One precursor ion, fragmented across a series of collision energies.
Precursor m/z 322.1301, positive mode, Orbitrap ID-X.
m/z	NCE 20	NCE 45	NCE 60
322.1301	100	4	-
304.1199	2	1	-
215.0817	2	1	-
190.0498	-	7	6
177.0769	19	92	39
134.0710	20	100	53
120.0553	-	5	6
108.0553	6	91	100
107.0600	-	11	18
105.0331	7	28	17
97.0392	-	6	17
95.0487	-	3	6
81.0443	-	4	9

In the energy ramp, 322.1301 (C17H16N5O2+) starts as the base peak and 108.0553 (C5H6N3+) ends as it.
Ion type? [M+H]+
Can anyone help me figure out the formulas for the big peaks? 177.0769 C8H9N4O+, 134.0710 C7H8N3+, 108.0553 C5H6N3+, 107.0600 C6H7N2+, 97.0392 C4H5N2O+
Predicted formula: C17H15N5O2
SMILES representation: O=C(NC1CN(c2cnccn2)C1)c1cc(-c2ccccc2)on1
